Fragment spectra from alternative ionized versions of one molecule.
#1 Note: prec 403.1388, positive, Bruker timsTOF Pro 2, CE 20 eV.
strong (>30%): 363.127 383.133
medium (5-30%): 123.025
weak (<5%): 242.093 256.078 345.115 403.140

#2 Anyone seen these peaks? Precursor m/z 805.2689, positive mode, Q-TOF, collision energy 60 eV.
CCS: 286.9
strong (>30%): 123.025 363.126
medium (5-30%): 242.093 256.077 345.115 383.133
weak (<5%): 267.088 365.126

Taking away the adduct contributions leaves 402.1315 from 403.1388 as [M+H]+; 402.1308 from 805.2689 as [2M+H]+.
formula	C20H17F3N4O2
fragments	from the [2M+H]+ precursor, 363.126 C20H16FN4O2+, 345.115 C20H14FN4O+
smiles	Cc1ccc(C(=O)Nc2c(C(F)F)n[nH]c2C)cc1NC(=O)c1ccccc1F
name	N-[3-(difluoromethyl)-5-methyl-1H-pyrazol-4-yl]-3-(2-fluorobenzamido)-4-methylbenzamide
